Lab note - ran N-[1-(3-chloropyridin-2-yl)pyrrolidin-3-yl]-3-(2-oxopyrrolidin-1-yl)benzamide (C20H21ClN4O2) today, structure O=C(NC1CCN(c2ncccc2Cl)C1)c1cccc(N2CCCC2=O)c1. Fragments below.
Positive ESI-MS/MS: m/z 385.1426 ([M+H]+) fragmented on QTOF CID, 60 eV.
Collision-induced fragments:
**LARGE [30-100%]** 160.076 [C10H10NO+]
**MEDIUM [5-30%]** 188.071 [C11H10NO2+]; 141.022 [C6H6ClN2+]; 132.081 [C9H10N+]; 132.045 [C8H6NO+]; 117.058 [C8H7N+]; 115.055 [C9H7+]; 104.050 [C7H6N+]
CCS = 194.7
